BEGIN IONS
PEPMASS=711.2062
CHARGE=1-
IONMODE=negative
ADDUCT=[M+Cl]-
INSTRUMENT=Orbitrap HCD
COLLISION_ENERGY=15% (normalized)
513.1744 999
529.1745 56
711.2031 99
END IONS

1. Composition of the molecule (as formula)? C33H40O15
2. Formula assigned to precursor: C33H40ClO15-
3. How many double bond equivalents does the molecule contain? 14
4. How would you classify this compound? Flavonoid glycosides
5. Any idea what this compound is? Icariin
6. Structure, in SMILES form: COc1ccc(-c2oc3c(CC=C(C)C)c(OC4OC(CO)C(O)C(O)C4O)cc(O)c3c(=O)c2OC2OC(C)C(O)C(O)C2O)cc1
7. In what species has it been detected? Epimedium sempervirens, Epimedium grandiflorum, Epimedium wushanense, Epimedium brevicornu and others
